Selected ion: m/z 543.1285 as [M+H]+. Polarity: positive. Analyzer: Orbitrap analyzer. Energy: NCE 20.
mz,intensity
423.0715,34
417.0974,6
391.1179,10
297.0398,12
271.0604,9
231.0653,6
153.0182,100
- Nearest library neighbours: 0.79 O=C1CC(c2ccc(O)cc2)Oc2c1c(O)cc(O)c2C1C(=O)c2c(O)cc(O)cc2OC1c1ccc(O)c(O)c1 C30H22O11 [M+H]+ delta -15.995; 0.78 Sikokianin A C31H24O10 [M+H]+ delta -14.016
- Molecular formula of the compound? C30H22O10
- Class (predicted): Phenylpropanoids and polyketides > Flavonoids > Biflavonoids and polyflavonoids
- Which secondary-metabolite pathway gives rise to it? Shikimates and Phenylpropanoids; Flavonoids; Flavanones
- Substructure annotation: ketone, phenol, benzene ring
- Which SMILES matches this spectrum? O=C1CC(c2ccc(O)cc2)Oc2c1c(O)cc(O)c2C1C(=O)c2c(O)cc(O)cc2OC1c1ccc(O)cc1
- Which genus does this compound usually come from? Garcinia
